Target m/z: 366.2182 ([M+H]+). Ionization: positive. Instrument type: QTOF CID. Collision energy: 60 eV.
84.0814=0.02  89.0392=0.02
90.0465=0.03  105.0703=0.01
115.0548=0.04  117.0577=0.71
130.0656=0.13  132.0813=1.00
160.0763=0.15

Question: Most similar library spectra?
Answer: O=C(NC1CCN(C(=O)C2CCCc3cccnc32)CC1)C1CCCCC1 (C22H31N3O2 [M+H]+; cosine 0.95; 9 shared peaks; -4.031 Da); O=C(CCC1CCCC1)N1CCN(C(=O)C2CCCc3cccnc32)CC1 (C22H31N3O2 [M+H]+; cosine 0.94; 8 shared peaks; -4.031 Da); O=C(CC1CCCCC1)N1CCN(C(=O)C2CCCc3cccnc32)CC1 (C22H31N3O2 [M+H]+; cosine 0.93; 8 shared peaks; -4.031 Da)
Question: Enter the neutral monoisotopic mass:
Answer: 365.2103
Question: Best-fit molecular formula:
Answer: C22H27N3O2
Question: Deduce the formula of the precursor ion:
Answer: C22H28N3O2+
Question: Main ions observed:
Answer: 160.0763 C10H10NO+, 132.0813 C9H10N+, 130.0656 C9H8N+, 117.0577 C8H7N+, 115.0548 C9H7+
Question: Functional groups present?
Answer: amide, methoxy, aniline nitrogen, benzene ring, pyridine, piperidine
Question: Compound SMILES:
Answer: C1CC(Nc2cccc(OC)c2)CCN1C(=O)C1CCCc2cccnc21
